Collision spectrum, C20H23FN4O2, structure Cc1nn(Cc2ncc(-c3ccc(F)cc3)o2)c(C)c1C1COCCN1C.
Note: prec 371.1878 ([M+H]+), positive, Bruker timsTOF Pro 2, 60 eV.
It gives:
mass 75.023 | intensity 31 | label C6H3+; mass 95.029 | intensity 40 | label C6H4F+; mass 101.039 | intensity 212; mass 121.045 | intensity 999; mass 123.024 | intensity 126; mass 129.045 | intensity 26; mass 176.051 | intensity 30 | label C10H7FNO+
